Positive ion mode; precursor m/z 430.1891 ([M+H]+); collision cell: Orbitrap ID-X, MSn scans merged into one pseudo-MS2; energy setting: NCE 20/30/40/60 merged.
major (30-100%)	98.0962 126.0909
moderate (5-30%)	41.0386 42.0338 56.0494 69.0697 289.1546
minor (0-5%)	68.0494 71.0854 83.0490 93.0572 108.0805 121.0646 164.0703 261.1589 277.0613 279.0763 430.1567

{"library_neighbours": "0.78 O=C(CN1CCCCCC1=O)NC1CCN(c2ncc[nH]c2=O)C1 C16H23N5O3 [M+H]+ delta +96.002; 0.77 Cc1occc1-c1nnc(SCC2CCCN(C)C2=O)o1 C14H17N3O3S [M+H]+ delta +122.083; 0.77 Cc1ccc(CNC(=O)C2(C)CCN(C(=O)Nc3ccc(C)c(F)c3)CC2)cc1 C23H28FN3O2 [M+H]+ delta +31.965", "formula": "C23H28ClN3O3", "fragments": "126.0909 C7H12NO+; 98.0962 C6H12N+; 69.0697 C5H9+; 56.0494 C3H6N+; 42.0338 C2H4N+", "rdbe": "11", "name": "N1-(3-CHLORO-4-METHYLPHENYL)-N4-[(3-METHOXYPHENYL)METHYL]-4-METHYLPIPERIDINE-1,4-DICARBOXAMIDE", "smiles": "COc1cccc(CNC(=O)C2(C)CCN(C(=O)Nc3ccc(C)c(Cl)c3)CC2)c1"}
